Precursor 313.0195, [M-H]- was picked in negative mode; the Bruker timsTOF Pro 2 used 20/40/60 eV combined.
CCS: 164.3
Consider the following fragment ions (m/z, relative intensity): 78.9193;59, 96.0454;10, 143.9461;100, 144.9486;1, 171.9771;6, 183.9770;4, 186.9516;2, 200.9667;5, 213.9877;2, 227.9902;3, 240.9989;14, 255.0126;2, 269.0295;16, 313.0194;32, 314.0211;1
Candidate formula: C12H15BrN2O3
Annotated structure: C=CCN(CC(=O)O)C(=O)c1cc(Br)cn1CC
